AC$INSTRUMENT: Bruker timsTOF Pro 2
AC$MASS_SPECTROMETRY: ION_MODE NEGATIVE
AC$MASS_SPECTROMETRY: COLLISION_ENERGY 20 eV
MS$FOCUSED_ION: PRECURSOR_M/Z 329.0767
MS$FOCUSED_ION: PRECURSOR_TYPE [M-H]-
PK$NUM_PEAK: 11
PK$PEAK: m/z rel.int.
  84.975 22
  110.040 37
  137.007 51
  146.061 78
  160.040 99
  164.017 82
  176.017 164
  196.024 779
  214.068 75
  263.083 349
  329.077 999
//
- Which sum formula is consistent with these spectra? C17H15FN2O2S
- Which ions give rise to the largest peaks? 263.083 C16H11N2O2-, 196.024 C9H7FNOS-, 176.017 C9H6NOS-, 164.017 C8H6NOS-, 160.040 C9H6NO2-
- What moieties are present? amide; thioether; benzene ring; aryl fluoride
- Predicted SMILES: c1ccc(C(=O)N2CSCC2C(=O)Nc2ccccc2F)cc1
